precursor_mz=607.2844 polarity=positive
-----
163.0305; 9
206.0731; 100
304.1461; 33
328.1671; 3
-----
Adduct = [2M+H]+
Formula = C16H18FN3O2
Smiles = CC1(C2CC2)COCCN1C(=O)c1ccc2[nH]cnc2c1F
Instrument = Bruker timsTOF Pro 2
Collision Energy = 40 eV
Ccs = 236.4
